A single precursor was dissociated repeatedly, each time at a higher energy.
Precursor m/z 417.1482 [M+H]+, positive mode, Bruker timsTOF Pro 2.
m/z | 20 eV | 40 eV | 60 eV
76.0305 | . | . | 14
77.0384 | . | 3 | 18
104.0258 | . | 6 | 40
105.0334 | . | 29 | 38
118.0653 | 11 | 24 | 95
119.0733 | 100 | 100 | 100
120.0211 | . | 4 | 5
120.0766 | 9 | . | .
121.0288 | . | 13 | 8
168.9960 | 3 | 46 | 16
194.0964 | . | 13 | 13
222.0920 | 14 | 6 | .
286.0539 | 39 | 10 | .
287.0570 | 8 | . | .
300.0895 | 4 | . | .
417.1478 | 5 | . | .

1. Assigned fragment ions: 286.0539 C15H12NO3S+, 168.9960 C7H5O3S+, 121.0288 C7H5O2+, 119.0733 C8H9N+, 118.0653 C8H8N+, 105.0334 C7H5O+, 104.0258 C7H4O+, 77.0384 C6H5+
2. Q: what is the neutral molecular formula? C21H24N2O5S
3. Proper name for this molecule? [(2-methylpropyl)carbamoyl]methyl 3-(2,3-dihydro-1H-indole-1-sulfonyl)benzoate
4. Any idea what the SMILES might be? CC(C)CNC(=O)COC(=O)c1cccc(S(=O)(=O)N2CCc3ccccc32)c1
